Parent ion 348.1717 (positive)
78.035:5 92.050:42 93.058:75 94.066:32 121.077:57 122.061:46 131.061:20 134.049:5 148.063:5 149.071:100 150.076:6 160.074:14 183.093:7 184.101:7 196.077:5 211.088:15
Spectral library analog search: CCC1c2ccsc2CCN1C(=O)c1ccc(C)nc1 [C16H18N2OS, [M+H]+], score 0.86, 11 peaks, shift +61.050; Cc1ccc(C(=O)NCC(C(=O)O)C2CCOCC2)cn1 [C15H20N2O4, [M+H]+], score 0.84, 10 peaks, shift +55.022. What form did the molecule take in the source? [M+H]+. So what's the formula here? C21H21N3O2. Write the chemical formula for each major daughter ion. 149.071 C8H9N2O+, 121.077 C7H9N2+, 93.058 C6H7N+. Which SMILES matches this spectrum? COc1ccc2[nH]cc(C3=CCN(C(=O)c4ccc(C)nc4)CC3)c2c1. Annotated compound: 5-methoxy-3-[1-(6-methylpyridine-3-carbonyl)-1,2,3,6-tetrahydropyridin-4-yl]-1H-indole. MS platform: Bruker timsTOF Pro 2. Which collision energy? 60 eV. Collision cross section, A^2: 183.4.
